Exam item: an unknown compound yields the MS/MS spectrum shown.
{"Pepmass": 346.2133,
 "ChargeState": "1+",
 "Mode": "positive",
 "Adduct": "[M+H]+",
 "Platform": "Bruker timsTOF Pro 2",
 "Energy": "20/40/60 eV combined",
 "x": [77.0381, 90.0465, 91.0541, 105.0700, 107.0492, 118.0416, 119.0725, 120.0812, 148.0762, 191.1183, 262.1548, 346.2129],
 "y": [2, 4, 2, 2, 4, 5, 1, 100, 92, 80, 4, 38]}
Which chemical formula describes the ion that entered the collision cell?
C19H28N3O3+
Anything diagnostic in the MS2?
91.0541 = benzyl/tropylium
Molecular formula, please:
C19H27N3O3
Which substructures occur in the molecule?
amide, tertiary amine, benzene ring, morpholine
What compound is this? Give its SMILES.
CNC(=O)c1ccc(CN(C)CC(=O)N2CCOCC2C2CC2)cc1
